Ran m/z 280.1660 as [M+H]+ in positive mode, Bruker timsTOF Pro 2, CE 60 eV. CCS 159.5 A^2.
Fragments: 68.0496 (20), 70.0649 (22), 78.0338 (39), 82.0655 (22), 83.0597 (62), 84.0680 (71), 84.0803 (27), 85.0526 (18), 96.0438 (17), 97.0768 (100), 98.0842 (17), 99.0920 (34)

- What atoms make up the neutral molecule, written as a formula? C14H21N3O3
- Identify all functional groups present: amide, alcohol, tertiary amine, pyridine, piperazine
- Inferred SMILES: CC(O)CN1CCN(C(=O)COc2cccnc2)CC1
